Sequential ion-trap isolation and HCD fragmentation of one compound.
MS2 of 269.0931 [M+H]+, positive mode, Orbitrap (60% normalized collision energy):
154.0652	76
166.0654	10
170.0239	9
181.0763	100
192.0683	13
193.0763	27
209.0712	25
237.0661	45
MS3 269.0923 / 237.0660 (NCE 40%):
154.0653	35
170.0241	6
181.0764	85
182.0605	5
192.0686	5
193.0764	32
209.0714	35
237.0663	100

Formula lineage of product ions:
C15H13N2O3+, minus CH4O gives C14H9N2O2+
FORMULA: C15H12N2O3
SMILES: COC(=O)c1[nH]c(=O)c2ccccc2c1-c1ccc[nH]1
NAME: methyl 1-oxo-4-(1H-pyrrol-2-yl)-2H-isoquinoline-3-carboxylate
